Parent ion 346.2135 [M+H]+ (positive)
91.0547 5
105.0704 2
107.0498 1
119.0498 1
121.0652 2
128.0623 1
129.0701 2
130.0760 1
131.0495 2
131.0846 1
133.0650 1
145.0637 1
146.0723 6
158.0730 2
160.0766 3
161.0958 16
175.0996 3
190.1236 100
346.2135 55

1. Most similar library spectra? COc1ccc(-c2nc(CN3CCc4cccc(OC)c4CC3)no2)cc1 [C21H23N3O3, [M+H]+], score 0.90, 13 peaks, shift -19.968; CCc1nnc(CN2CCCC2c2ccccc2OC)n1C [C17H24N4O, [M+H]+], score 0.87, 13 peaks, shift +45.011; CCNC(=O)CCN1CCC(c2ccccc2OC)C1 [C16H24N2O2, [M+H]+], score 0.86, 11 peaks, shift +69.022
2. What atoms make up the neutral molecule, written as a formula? C19H27N3O3
3. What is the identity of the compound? 1-[2-(6-methoxy-2,3,4,5-tetrahydro-1H-3-benzazepin-3-yl)acetyl]piperidine-3-carboxamide
4. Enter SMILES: COc1cccc2c1CCN(CC(=O)N1CCCC(C(N)=O)C1)CC2
5. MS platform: Bruker timsTOF Pro 2
6. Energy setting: 20/40/60 eV combined
